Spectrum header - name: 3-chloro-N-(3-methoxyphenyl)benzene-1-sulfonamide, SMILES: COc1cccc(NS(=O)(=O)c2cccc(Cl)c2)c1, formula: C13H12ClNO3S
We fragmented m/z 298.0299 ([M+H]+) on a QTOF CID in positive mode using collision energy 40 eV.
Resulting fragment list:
       m/z intensidad asignación
--------------------------------
    65.038       0.03      C5H5+
    77.039       0.04      C6H5+
    79.042       0.31     C5H5N+
    92.050       0.03     C6H6N+
    93.058       0.16     C6H7N+
    94.065       0.48     C6H8N+
    95.049       1.00     C6H7O+
   107.037       0.64    C6H5NO+
   111.001       0.05    C6H4Cl+
   122.060       0.44    C7H8NO+
   123.068       0.71    C7H9NO+
CCS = 162.6
